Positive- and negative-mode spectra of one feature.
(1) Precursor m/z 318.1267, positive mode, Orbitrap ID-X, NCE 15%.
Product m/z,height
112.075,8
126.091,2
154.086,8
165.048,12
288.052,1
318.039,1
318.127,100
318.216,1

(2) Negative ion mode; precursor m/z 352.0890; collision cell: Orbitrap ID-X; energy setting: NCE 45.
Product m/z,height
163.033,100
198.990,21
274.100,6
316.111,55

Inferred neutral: 317.1194 from 318.1267 as [M+H]+; 317.1196 from 352.0890 as [M+Cl]-
Identify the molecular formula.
C16H19N3O2S
What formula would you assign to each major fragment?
from the [M+H]+ precursor, 165.048 C8H9N2S+; 154.086 C8H12NO2+; 112.075 C6H10NO+
Molecular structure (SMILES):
CC(=O)N1CCC(C(=O)Nc2nc3c(C)cccc3s2)CC1
